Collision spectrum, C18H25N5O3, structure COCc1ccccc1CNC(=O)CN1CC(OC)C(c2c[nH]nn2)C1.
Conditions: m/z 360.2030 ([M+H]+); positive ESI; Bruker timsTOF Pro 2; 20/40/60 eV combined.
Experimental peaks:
**strong (over 30%)** 181.109 [C8H13N4O+] 360.204 [C18H26N5O3+]
**medium (5 to 30%)** 80.050 [C5H6N+] 94.066 [C6H8N+] 105.071 [C8H9+] 121.077 [C7H9N2+] 149.082 [C7H9N4+] 328.177 [C17H22N5O2+]
